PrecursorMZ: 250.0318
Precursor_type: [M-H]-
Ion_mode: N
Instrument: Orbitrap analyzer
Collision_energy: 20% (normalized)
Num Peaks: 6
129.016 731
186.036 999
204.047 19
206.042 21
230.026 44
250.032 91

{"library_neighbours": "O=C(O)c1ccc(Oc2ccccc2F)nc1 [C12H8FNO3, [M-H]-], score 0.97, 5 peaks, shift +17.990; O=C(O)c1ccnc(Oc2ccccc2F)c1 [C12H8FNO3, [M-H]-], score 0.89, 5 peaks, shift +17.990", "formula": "C12H7F2NO3", "fragments": "230.026 C12H5FNO3-; 186.036 C11H5FNO-; 129.016 C6H3F2O-", "neutral_losses": "FH (hydrogen fluoride) to 230.026", "rdbe": "9", "groups": "carboxylic acid, benzene ring, pyridine, aryl fluoride", "name": "2-(2,4-difluorophenoxy)pyridine-4-carboxylic acid", "smiles": "O=C(O)c1ccnc(Oc2ccc(F)cc2F)c1"}
